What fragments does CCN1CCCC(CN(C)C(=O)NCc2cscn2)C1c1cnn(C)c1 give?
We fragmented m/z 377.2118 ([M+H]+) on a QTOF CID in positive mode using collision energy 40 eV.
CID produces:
Masse 206.1656 Int. 635 (C12H20N3+); Masse 194.1656 Int. 215 (C11H20N3+); Masse 192.1503 Int. 285 (C11H18N3+); Masse 163.1235 Int. 73 (C10H15N2+); Masse 161.1080 Int. 143 (C10H13N2+); Masse 149.1080 Int. 179 (C9H13N2+); Masse 141.0122 Int. 1000 (C5H5N2OS+); Masse 135.0922 Int. 747 (C8H11N2+); Masse 124.1125 Int. 184 (C8H14N+); Masse 110.0967 Int. 63 (C7H12N+); Masse 108.0817 Int. 49 (C7H10N+); Masse 98.0064 Int. 699 (C4H4NS+); Masse 95.0608 Int. 504 (C5H7N2+); Masse 72.0812 Int. 94 (C4H10N+)
CCS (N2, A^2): 187.1
